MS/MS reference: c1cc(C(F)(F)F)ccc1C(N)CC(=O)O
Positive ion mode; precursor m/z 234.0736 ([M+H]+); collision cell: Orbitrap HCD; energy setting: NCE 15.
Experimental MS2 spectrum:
43.0177 (0.42)
174.0524 (0.17)
175.0363 (1.00)
199.0361 (0.02)
217.0469 (0.17)
234.0733 (0.38)
